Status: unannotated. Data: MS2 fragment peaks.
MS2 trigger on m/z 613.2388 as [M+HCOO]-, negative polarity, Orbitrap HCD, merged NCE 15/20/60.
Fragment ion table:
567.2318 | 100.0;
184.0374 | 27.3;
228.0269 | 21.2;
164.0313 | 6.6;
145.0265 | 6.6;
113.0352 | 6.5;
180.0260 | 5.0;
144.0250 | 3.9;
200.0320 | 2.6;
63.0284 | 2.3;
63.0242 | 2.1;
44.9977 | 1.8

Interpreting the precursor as [M+HCOO]- gives M = 613.2388 - 44.9982, i.e. 568.2406 Da.
Formula: C29H31F3N6O3, -0.7 ppm, RDBE 16 (one of 247 candidates at 5 ppm).
Interpretation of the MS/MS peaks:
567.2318 C29H30F3N6O3-, loss of formic acid from the adduct (CH2O2)
113.0352 C4H5N2O2-, loss of C26H27F3N4O3
Result: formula C29H31F3N6O3, SMILES O=C(NCC(=O)N1CCC(NC2CCC(O)(c3ccc(-c4ncccn4)cn3)CC2)C1)c1cccc(C(F)(F)F)c1
